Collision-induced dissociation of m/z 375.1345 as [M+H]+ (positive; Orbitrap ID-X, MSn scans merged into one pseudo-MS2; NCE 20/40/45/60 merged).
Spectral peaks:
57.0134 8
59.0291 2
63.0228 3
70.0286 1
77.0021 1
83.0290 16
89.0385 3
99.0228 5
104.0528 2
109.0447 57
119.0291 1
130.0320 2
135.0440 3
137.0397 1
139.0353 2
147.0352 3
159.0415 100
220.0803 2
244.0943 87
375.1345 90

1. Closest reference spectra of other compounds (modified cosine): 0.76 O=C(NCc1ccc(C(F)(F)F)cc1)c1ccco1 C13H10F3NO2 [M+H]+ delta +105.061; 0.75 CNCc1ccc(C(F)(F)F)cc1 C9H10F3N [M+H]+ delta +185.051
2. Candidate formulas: C14H20ClFN6O3 (+0.7 ppm), C17H21F3N2O2S (-1.0 ppm), C11H20F6N2O5 (-1.1 ppm), C13H20FN6O4P (+1.2 ppm), C22H18N2O4 (+1.5 ppm); 57 CHNOPSFCl formulas within 5 ppm
3. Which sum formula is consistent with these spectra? C17H21F3N2O2S
4. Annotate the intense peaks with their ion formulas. 244.0943 C12H13F3NO+; 159.0415 C8H6F3+; 109.0447 C7H6F+
5. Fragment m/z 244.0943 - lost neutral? C5H9NOS
6. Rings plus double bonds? 7
7. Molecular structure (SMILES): O=C(C1CN(Cc2ccccc2C(F)(F)F)CCO1)N1CCSCC1
